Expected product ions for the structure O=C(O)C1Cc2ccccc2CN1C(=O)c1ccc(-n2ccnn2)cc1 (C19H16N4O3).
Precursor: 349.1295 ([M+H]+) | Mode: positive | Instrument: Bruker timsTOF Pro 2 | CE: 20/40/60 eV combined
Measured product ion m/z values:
m/z        Intensität
91.055     0.083
115.055    0.067
116.051    0.116
132.081    0.070
142.065    0.074
144.045    0.157
145.064    0.158
174.067    0.063
190.062    0.350
201.077    0.096
305.140    0.245
349.130    1.000
CCS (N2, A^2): 194.9
